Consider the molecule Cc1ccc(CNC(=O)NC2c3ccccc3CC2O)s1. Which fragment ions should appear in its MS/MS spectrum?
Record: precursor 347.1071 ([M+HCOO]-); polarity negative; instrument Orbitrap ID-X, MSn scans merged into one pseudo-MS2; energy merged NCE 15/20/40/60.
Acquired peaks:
41.9983 = 0.040 <CNO->; 44.0140 = 0.033 <CH2NO->; 44.9978 = 1.000
97.0118 = 0.025 <C5H5S->; 130.0662 = 0.456 <C9H8N->; 148.0768 = 0.100 <C9H10NO->
152.0173 = 0.039 <C7H6NOS->; 257.1093 = 0.084; 283.0908 = 0.123 <C16H15N2OS->
301.1004 = 0.231 <C16H17N2O2S->; 347.1073 = 0.021
